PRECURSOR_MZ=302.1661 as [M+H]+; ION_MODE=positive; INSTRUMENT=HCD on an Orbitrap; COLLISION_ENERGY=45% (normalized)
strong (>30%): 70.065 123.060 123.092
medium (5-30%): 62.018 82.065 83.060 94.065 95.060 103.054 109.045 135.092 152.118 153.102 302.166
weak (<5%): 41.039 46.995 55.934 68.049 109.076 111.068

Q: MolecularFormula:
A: C17H20FN3O
Q: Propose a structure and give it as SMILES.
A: Cc1nccn1CC1CN(C(=O)CCc2ccccc2F)C1
